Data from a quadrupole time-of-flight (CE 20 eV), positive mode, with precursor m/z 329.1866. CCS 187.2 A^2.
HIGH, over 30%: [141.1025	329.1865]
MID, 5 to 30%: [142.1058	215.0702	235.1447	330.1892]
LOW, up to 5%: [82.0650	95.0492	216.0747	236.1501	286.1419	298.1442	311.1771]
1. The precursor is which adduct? [M+H]+
2. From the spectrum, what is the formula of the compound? C19H24N2O3
3. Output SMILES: CNCC1CCN(C(=O)c2cc(COc3ccccc3)c(C)o2)C1
4. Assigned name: methyl({1-[5-methyl-4-(phenoxymethyl)furan-2-carbonyl]pyrrolidin-3-yl}methyl)amine
